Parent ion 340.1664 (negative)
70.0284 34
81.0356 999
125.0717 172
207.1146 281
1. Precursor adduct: [M-H]-
2. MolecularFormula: C19H23N3O3
3. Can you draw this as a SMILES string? Cc1ccc(NC(=O)N2CCC(NC(=O)c3ccc(C)o3)CC2)cc1
4. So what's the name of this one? 4-(5-methylfuran-2-amido)-N-(4-methylphenyl)piperidine-1-carboxamide
5. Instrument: Bruker timsTOF Pro 2
6. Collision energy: 40 eV
7. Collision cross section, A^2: 185.5
